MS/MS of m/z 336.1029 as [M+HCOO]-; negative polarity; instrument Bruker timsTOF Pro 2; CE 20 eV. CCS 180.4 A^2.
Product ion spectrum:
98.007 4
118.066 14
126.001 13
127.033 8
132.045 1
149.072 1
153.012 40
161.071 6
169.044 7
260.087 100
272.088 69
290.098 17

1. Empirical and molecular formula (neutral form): C14H17N3O2S
2. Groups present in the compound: alcohol; urea; benzene ring; thiazole
3. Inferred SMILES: Cc1ncsc1CNC(=O)NC(CO)c1ccccc1
